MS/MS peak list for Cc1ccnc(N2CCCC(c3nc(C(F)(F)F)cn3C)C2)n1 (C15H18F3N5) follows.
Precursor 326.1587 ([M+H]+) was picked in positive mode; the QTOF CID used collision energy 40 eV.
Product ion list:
Intense:
217.0956 286.1470
Moderate:
266.1413 176.1194 203.0801 326.1605 162.1033 202.0720 197.0894 136.0876 201.0647 122.0720 163.0484 324.1443
Faint:
241.1457 306.1531
